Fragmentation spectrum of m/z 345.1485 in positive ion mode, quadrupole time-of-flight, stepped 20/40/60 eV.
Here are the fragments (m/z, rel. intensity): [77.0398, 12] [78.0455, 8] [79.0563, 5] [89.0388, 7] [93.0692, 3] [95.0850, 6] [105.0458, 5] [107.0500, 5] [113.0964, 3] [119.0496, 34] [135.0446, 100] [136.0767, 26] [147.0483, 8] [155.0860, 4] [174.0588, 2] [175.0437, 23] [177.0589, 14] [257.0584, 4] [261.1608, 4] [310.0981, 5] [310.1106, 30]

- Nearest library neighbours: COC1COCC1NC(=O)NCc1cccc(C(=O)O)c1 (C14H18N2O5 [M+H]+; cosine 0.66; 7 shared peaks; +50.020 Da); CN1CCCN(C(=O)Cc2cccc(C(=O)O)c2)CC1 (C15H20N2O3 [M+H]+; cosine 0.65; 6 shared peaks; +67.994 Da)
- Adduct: [M+NH4]+
- Elemental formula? C15H21NO5S
- Top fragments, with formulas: 310.1106 C15H20NO4S+; 177.0589 C7H13O3S+; 175.0437 C7H11O3S+; 136.0767 C8H10NO+; 135.0446 C8H7O2+; 119.0496 C8H7O+; 78.0455 C6H6+; 77.0398 C6H5+
- Key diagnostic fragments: 77.0398 = phenyl
- Give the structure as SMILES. O=C(O)c1cccc(CNS(=O)(=O)CCC2CCOCC2)c1
